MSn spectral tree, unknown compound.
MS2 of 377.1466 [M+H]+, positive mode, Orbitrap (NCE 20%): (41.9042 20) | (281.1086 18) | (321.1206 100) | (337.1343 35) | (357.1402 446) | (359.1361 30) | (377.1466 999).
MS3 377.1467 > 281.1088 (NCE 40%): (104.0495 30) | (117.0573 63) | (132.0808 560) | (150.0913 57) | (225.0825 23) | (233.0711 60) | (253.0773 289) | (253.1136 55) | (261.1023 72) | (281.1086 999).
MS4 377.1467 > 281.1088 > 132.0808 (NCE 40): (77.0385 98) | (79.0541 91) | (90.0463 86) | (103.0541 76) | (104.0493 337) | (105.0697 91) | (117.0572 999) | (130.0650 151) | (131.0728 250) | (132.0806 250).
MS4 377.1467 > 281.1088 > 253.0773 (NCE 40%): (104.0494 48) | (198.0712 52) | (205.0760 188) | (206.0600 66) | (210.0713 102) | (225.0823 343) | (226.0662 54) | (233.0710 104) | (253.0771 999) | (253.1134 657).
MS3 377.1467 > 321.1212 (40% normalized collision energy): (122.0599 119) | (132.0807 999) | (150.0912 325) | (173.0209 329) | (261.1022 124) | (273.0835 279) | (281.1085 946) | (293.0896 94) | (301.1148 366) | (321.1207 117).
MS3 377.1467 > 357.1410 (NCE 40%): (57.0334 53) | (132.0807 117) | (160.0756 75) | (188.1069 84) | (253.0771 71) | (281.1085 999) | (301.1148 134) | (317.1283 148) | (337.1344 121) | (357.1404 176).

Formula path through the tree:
C20H20F3N2O2+ -(C3H6F2O)-> C17H14FN2O+ -(C8H4FNO)-> C9H10N+
C20H20F3N2O2+ -(C3H6F2O)-> C17H14FN2O+ -(C2H4)-> C15H10FN2O+
C20H20F3N2O2+ -(C3H4O)-> C17H16F3N2O+
C20H20F3N2O2+ -(FH)-> C20H19F2N2O2+
Question: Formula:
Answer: C20H19F3N2O2
Question: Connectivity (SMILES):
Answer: CCC(=O)N1CCCc2ccc(NC(=O)c3ccccc3C(F)(F)F)cc21
